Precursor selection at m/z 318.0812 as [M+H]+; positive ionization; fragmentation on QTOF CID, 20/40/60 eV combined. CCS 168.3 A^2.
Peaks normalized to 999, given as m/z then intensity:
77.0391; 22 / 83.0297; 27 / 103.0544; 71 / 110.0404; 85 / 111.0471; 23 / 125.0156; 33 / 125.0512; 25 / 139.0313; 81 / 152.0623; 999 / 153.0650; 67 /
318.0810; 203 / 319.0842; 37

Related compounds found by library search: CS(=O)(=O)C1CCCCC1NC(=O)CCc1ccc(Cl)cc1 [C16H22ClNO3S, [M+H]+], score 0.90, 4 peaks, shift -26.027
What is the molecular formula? C16H13ClFN3O
Q: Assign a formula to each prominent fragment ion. 152.0623 C7H7FN3+, 139.0313 C8H8Cl+, 125.0156 C7H6Cl+, 103.0544 C8H7+
RDB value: 11
Assigned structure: O=C(CCc1ccccc1Cl)Nc1nc2ccc(F)cc2[nH]1
